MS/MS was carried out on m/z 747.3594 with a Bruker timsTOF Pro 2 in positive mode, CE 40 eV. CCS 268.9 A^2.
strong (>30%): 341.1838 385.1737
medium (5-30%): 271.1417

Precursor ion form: [2M+Na]+
State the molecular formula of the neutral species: C19H26N2O5
Predicted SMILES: COc1ccc(NC(=O)C(C)(C)C(=O)O)cc1NC(=O)C1CCCCC1
Assigned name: 2-[(3-cyclohexaneamido-4-methoxyphenyl)carbamoyl]-2,2-dimethylacetic acid
